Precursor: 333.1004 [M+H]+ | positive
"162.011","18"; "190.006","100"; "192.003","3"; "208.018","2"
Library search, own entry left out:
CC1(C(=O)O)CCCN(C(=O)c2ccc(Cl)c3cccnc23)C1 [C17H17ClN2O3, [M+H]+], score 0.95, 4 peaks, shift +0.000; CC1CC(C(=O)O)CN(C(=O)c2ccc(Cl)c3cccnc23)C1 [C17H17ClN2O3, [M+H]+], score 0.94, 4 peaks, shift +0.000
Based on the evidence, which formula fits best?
C17H17ClN2O3
What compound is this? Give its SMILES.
CC1CC(C(=O)O)CN(C(=O)c2cc(Cl)cc3cccnc23)C1
Which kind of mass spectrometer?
Bruker timsTOF Pro 2
Collision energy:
40 eV
Collision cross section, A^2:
172.4
